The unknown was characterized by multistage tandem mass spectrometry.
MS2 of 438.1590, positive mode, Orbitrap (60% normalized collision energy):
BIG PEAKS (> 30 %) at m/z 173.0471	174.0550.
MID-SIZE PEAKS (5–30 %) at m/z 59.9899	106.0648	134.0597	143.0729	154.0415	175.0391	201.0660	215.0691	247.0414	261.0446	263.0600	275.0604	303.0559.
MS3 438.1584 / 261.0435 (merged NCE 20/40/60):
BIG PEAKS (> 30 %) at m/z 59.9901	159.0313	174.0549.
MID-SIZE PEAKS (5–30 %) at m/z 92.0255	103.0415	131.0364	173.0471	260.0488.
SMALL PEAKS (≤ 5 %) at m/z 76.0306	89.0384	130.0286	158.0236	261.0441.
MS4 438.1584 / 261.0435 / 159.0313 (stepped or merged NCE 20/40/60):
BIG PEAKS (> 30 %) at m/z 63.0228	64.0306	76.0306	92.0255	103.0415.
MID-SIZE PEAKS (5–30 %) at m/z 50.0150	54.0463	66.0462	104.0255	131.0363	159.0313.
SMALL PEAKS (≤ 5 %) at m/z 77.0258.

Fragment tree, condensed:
C22H24N5O3S+, minus C11H15NO gives C11H9N4O2S+
ADDUCT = [M+H]+
FORMULA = C22H23N5O3S
SMILES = COc1cccc2cc(-c3nnc(SCC(=O)Nc4ccccc4C(C)C)n3N)oc12
